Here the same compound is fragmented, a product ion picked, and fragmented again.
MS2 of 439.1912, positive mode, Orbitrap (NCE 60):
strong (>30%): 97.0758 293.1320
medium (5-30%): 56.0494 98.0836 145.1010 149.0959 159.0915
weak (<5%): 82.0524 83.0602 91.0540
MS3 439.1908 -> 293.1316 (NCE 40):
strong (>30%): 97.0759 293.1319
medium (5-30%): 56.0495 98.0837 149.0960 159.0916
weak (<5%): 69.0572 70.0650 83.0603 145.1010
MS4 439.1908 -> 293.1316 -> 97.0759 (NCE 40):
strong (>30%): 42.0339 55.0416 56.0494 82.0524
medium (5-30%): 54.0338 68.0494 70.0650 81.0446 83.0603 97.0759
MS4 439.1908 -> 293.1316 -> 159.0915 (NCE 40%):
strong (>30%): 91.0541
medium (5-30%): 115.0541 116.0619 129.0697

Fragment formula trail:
C22H27N6O2S+ -(C7H6N4)-> C15H21N2O2S+ -(C10H12O2S)-> C5H9N2+
Which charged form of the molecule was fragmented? [M+H]+. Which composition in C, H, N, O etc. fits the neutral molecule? C22H26N6O2S. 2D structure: O=S(=O)(c1ccc2c(c1)CCCC2)N1CCN(Cc2nnnn2-c2ccccc2)CC1.
